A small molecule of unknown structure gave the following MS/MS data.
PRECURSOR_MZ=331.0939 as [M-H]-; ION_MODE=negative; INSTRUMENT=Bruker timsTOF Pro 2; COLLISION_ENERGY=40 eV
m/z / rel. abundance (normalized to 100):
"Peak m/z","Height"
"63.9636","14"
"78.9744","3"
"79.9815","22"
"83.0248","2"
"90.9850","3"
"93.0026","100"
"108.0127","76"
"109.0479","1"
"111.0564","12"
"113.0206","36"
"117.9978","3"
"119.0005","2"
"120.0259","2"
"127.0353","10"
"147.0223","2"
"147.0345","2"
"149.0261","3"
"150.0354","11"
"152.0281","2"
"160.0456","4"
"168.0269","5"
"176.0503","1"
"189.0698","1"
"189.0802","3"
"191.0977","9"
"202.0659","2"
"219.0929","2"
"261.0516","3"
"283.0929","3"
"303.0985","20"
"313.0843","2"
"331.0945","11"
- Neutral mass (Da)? 332.1006
- Can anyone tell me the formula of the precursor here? C14H17F2N2O3S-
- Give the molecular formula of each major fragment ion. 113.0206 C6H3F2-, 108.0127 C2H6NO2S-, 93.0026 C2H5O2S-
- Seeing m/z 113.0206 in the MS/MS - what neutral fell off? C8H14N2O3S
- Anyone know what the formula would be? C14H18F2N2O3S
- Identify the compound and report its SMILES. CCS(=O)(=O)NC1CCCN(Cc2ccc(F)cc2F)C1=O
